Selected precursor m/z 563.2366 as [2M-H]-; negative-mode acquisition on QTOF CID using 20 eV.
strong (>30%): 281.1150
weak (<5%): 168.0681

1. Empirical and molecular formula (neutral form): C13H18N2O5
2. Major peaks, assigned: 281.1150 C13H17N2O5-
3. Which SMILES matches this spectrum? Cc1noc(C)c1C(C)C(=O)N1CCOCC1C(=O)O
4. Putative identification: 4-[2-(3,5-dimethyl-1,2-oxazol-4-yl)propanoyl]morpholine-3-carboxylic acid
